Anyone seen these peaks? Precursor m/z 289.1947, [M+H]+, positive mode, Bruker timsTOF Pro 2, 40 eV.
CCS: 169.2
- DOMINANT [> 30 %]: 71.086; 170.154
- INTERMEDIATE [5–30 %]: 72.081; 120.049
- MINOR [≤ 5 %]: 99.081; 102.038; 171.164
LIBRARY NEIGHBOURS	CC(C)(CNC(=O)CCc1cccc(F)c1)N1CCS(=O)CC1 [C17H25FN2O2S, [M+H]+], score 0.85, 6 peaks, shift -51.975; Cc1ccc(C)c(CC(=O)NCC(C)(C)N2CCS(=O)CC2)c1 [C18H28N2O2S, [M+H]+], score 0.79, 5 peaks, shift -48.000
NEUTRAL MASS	288.1871
FORMULA	C14H28N2O2S
FRAGMENTS	170.154 C10H20NO+, 120.049 C4H10NOS+, 71.086 C5H11+
SMILES	CCC(C)(C)C(=O)NCC(C)(C)N1CCS(=O)CC1
